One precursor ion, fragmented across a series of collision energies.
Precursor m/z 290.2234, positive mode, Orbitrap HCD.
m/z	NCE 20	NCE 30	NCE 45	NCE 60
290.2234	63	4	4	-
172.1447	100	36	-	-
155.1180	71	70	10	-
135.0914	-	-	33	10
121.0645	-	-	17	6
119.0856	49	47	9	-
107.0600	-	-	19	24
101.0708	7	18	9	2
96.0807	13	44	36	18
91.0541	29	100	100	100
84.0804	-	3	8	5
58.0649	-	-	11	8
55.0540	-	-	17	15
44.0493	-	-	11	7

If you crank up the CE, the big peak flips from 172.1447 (C8H18N3O+) to 91.0541 (C7H7+).
Note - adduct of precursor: [M+H]+
Fragment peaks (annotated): 172.1447 C8H18N3O+; 155.1180 C8H15N2O+; 135.0914 C8H11N2+; 119.0856 C9H11+; 107.0600 C6H7N2+; 101.0708 C4H9N2O+; 96.0807 C6H10N+; 91.0541 C7H7+
Composition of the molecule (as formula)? C17H27N3O
Which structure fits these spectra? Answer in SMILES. CCC(NC1CCN(CC(=O)NC)CC1)c1ccccc1
